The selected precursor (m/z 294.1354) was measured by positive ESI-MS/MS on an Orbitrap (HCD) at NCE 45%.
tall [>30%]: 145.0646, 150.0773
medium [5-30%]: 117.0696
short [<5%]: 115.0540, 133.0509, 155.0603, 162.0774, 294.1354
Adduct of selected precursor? [M+H-H2O]+. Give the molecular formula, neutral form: C16H17N5O2. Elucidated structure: Cn1cnc2c(NCC3(O)CCOc4ccccc43)ncnc21.
